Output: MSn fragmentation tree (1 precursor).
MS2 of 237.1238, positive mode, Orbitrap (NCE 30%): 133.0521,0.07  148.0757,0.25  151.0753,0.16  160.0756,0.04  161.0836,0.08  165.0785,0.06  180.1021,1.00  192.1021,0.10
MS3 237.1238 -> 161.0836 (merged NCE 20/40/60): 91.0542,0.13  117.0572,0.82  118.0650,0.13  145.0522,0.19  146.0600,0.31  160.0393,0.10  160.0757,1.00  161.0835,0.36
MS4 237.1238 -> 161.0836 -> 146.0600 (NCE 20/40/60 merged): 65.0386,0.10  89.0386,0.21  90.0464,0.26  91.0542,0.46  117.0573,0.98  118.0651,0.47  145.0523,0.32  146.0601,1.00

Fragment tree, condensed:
C12H17N2O3+ -(C2H6NO2)-> C10H11NO+ -(CH3)-> C9H8NO+
adduct: [M+H-H2O]+
formula: C12H18N2O4
class: Benzene and substituted derivatives / Methoxybenzenes
smiles: COc1ccc(OC)c(C(O)CNC(=O)CN)c1
name: midodrine
